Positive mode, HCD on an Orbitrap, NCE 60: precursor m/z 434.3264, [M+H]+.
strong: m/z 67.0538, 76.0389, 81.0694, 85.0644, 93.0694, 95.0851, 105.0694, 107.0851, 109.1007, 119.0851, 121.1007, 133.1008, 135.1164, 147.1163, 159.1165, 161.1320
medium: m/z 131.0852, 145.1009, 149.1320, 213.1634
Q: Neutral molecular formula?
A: C26H43NO4
Q: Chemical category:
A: Lipids and lipid-like molecules > Steroids and steroid derivatives
Q: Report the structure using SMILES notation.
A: C12CCC(C(C)CCC(=O)NCC(=O)O)C1(C)CCC1C2CCC2CC(O)CCC21C
Q: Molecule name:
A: Glycolithocholic acid
